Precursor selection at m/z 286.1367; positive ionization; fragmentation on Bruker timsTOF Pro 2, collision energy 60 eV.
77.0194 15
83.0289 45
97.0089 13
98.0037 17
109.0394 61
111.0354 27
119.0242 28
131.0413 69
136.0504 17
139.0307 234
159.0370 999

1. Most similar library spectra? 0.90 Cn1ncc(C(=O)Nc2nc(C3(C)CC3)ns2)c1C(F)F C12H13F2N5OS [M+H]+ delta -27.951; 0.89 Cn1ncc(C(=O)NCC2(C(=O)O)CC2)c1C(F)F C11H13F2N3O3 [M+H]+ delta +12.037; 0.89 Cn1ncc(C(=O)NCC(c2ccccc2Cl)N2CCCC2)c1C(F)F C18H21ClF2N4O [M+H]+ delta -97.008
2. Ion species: [M+H-CH3OH]+
3. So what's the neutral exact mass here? 317.1551
4. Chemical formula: C14H21F2N3O3
5. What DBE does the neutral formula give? 5
6. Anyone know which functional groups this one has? ester, amide, methoxy, pyrazole
7. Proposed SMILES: COC(=O)C(C)(C)C(C)(C)NC(=O)c1cnn(C)c1C(F)F
